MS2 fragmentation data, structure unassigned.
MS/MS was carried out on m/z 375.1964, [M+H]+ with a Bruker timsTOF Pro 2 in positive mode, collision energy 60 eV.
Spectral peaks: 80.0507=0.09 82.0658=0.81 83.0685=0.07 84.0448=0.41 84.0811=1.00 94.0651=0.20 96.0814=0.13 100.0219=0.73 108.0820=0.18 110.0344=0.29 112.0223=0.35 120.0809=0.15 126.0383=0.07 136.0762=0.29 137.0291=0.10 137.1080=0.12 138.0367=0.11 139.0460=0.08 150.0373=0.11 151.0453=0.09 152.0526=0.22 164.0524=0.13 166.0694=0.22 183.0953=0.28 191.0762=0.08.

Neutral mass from [M+H]+: 375.1964 - 1.0073 = 374.1891 Da.
At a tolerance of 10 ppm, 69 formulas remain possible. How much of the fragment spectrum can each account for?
C18H26N6OS +0.6 ppm, 99%
C15H27FN6O2S -2.4 ppm, 99%
C16H31N4O2PS -3.8 ppm, 99%
C17H31ClN4OS -4.2 ppm, 99%
Fragment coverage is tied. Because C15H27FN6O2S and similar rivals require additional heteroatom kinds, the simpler C18H26N6OS is chosen (+0.6 ppm; RDBE 9).
Fragment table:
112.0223 C5H6NS+, loss of C13H21N5O
100.0219 C4H6NS+, loss of C14H21N5O
84.0811 C5H10N+, loss of C13H17N5OS; tetrahydropyridinium (piperidine type)
84.0448 C4H6NO+, loss of C14H21N5S
82.0658 C5H8N+, loss of C13H19N5OS
Observed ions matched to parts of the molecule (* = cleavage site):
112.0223 *C(*)c1nc(C)cs1
100.0219 *c1nc(C)cs1
84.0811 *C1CCNCC1
82.0658 *C1CCNCC1
Best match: Cc1csc(C2CCN(C(=O)c3nnn(C4CCNCC4)c3C)CC2)n1 [C18H26N6OS]
